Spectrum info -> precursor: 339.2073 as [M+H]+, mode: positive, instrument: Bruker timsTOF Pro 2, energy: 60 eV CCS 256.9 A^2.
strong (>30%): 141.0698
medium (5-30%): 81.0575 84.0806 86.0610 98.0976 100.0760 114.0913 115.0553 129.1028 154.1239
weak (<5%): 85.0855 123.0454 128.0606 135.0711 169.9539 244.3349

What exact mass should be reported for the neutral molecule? 338.1994. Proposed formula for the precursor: C21H27N2O2+. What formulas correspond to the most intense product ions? 141.0698 C11H9+, 129.1028 C6H13N2O+, 100.0760 C5H10NO+, 84.0806 C5H10N+, 81.0575 C5H7N+. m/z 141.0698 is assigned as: C11H9+. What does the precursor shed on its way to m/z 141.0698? C10H18N2O2. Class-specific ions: 100.0760 = methylene-morpholinium. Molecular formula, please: C21H26N2O2. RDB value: 10. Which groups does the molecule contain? amide, tertiary amine, benzene ring, morpholine, pyrrolidine. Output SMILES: CC1CN(C(=O)Cc2cccc3ccccc23)CC1N1CCOCC1.
